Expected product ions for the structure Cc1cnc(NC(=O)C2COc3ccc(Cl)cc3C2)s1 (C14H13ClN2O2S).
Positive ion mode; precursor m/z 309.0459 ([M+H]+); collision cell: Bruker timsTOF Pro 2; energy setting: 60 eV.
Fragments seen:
big peaks | 73.011, 77.039, 103.055, 115.033
mid-size peaks | 88.022, 127.033, 131.050, 132.057, 139.031
small peaks | 100.022, 102.047, 141.013
Ion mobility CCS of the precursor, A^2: 169.1
